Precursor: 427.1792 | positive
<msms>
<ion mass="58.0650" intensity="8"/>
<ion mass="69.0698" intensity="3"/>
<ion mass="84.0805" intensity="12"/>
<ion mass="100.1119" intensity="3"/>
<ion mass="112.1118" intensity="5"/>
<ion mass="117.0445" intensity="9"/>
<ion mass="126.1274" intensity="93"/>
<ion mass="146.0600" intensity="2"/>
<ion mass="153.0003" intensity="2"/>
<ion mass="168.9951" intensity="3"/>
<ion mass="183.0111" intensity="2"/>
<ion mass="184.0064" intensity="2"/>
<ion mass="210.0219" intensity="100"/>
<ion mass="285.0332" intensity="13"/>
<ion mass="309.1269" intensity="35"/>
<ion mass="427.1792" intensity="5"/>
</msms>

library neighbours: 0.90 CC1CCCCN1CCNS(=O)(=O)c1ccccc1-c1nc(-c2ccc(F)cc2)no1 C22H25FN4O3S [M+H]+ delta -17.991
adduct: [M+H]+
neutral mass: 426.1726
candidate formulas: C22H26N4O3S (-1.5 ppm), C20H20F2N8O (-2.1 ppm), C23H27N2O4P (+2.5 ppm); 85 CHNOPSFCl formulas within 5 ppm
formula: C22H26N4O3S
precursor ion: C22H27N4O3S+
fragments: 126.1274 C8H16N+, 117.0445 C7H5N2+, 112.1118 C7H14N+, 84.0805 C5H10N+, 58.0650 C3H8N+
diagnostic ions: 84.0805 = tetrahydropyridinium (piperidine type)
groups: tertiary amine; sulfonamide; benzene ring; piperidine
smiles: CC1CCN(CCNS(=O)(=O)c2ccccc2-c2nc(-c3ccccc3)no2)CC1
name: N-[2-(4-METHYLPIPERIDIN-1-YL)ETHYL]-2-(3-PHENYL-1,2,4-OXADIAZOL-5-YL)BENZENE-1-SULFONAMIDE
instrument: Orbitrap ID-X
collision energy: NCE 45
